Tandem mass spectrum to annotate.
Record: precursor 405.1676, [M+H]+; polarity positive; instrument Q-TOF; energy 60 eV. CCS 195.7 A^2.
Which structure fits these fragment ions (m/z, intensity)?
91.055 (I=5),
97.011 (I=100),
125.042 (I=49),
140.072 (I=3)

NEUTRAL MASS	404.1592
FRAGMENTS	140.072 C7H10NO2+; 125.042 C7H9S+; 97.011 C5H5S+
FORMULA	C21H28N2O2S2
GROUPS	amide; thiophene
SMILES	CC(Cc1cccs1)NC(=O)C1CCCC1C(=O)NC(C)Cc1cccs1
